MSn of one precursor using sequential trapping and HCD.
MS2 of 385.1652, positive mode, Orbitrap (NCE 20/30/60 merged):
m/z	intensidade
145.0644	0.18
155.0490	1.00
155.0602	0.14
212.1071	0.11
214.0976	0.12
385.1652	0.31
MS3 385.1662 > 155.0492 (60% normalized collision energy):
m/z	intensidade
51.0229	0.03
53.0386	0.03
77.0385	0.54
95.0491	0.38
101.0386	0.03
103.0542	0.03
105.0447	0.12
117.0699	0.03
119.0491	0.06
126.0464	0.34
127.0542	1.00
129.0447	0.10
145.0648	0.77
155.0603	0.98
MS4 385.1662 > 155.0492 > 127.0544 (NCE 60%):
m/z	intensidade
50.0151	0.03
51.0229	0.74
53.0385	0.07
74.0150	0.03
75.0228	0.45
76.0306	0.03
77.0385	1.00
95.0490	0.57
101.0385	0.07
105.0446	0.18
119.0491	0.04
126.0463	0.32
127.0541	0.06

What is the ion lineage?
C23H21N4O2+ -(C12H14N4O)-> C11H7O+ -(CO)-> C10H7+
Adduct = [M+H]+
Formula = C23H20N4O2
Smiles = O=C(NCCCn1nc(-c2ccncc2)ccc1=O)c1ccc2ccccc2c1
